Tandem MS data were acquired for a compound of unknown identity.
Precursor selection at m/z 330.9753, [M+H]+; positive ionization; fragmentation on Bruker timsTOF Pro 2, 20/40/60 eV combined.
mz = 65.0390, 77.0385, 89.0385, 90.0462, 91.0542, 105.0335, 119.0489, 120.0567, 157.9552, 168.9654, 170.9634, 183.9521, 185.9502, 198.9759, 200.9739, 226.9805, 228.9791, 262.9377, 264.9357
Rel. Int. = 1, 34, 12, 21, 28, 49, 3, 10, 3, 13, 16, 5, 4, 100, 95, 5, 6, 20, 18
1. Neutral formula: C11H11BrN2O3S
2. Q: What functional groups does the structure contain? methoxy, benzene ring, pyrazole, aryl bromide
3. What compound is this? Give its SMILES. COc1cc(S(=O)(=O)n2cccn2)c(C)cc1Br
4. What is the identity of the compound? 1-(4-bromo-5-methoxy-2-methylbenzenesulfonyl)-1H-pyrazole
